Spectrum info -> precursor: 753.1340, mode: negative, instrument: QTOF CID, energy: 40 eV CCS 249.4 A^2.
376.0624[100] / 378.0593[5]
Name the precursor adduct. [2M-H]-. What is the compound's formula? C15H20ClNO6S. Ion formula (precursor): C30H39Cl2N2O12S2-. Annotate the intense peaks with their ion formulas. 376.0624 C15H19ClNO6S-. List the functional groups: carboxylic acid; methoxy; sulfonamide; benzene ring; piperidine; aryl chloride. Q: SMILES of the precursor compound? COc1cc(OC)c(S(=O)(=O)N2CCCC(CC(=O)O)C2)cc1Cl.
